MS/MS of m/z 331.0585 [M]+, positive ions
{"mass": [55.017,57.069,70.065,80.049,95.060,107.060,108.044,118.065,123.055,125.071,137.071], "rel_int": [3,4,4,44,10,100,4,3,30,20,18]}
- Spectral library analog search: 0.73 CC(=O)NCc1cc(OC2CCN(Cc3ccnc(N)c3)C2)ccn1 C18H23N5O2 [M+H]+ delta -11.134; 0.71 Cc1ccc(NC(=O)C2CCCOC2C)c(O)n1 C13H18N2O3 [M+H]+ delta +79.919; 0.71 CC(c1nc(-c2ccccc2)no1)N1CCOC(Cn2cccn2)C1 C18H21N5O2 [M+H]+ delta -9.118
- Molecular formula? C13H12F3N3O2S
- Main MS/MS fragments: 107.060 C6H7N2+
- Resolved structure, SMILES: Nc1ccc(S(=O)(=O)Nc2cccc(C(F)(F)F)c2)cc1N
- Which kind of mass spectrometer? Orbitrap ID-X
- Energy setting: NCE 60%
